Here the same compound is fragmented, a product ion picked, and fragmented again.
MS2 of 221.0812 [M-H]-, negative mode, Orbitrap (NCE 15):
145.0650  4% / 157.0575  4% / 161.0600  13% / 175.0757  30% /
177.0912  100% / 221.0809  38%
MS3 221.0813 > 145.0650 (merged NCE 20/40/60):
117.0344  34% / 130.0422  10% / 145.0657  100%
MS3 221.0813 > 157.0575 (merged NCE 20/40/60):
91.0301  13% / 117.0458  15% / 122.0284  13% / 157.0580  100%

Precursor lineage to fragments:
C12H13O4- -(C2H4O3)-> C10H9O-
1. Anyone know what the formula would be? C12H14O4
2. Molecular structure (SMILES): O=C(O)C1(c2ccc(O)cc2)CCOCC1
